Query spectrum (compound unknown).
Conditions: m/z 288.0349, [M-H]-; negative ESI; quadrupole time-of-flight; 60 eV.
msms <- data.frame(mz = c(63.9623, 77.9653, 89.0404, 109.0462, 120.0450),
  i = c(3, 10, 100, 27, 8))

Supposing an [M-H]- ion, M works out to 288.0349 + 1.0073 = 289.0422 Da.
Taking C11H12FNO5S from the 47 candidates at 10 ppm (+0.5 ppm error, RDBE 6).
Observed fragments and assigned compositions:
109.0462 C7H6F-, loss of C4H5NO5S
77.9653 NO2S-, loss of C11H11FO3
Annotation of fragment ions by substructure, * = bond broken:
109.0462 *c1c(C)cccc1F
The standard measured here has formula C11H12FNO5S and structure Cc1cccc(F)c1S(=O)(=O)N1CC(O)(C(=O)O)C1.
